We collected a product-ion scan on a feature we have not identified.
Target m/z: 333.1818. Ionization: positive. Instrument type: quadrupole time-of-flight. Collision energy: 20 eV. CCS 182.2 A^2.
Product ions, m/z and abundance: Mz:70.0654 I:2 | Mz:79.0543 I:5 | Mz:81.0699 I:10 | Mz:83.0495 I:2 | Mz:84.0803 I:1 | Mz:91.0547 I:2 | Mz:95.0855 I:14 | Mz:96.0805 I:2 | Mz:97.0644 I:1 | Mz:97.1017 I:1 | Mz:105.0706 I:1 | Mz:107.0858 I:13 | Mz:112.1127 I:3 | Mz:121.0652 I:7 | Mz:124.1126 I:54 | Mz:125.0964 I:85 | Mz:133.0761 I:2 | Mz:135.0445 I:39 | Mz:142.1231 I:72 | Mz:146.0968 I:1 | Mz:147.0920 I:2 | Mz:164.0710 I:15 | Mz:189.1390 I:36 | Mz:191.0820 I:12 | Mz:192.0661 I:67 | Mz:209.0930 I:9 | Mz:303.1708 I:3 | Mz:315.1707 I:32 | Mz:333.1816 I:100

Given [M+H]+, one obtains M = 333.1818 - 1.0073 = 332.1745 Da.
Accurate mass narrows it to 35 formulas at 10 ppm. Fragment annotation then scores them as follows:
C18H24N2O4 +2.8 ppm, 99%
C16H26F2N2OS +3.4 ppm, 84%
C13H25ClN6O2 +5.3 ppm, 77%
C12H25N6O3P +5.9 ppm, 83%
The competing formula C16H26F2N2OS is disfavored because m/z 135.0445, explained by C18H24N2O4 as C8H7O2+, is not a subformula ion of it.
C18H24N2O4 explains the most fragment signal, so it is taken as the formula (+2.8 ppm, 8 rings plus double bonds).
Assign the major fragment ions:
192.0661 C10H10NO3+, loss of C8H15NO
142.1231 C8H16NO+, loss of C10H9NO3
135.0445 C8H7O2+, loss of C10H18N2O2; methylenedioxybenzyl or methoxybenzoyl
125.0964 C8H13O+, loss of C10H12N2O3
124.1126 C8H14N+, loss of C10H11NO4
It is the C18H24N2O4 compound drawn as C1(C2CC2)OCCC1(C)NC(=O)CNC(=O)c1cccc(OC)c1.
No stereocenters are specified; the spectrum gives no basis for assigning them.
